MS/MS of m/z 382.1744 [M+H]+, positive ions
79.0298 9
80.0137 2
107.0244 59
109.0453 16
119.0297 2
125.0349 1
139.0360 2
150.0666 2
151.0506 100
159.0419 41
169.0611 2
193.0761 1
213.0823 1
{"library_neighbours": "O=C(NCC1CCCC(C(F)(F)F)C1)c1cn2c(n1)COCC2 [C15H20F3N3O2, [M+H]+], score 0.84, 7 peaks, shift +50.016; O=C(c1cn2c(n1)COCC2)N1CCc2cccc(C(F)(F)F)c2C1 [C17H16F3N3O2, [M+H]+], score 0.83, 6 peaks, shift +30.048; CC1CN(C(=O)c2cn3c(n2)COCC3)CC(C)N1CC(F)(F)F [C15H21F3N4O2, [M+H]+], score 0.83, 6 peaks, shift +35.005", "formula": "C19H22F3N3O2", "fragments": "159.0419 C8H6F3+, 151.0506 C7H7N2O2+, 109.0453 C7H6F+, 107.0244 C5H3N2O+", "smiles": "C(=O)(c1cn2c(n1)COCC2)N(Cc1cccc(C(F)(F)F)c1)CC(C)C", "instrument": "Bruker timsTOF Pro 2", "collision_energy": "60 eV", "ccs": "190.9"}
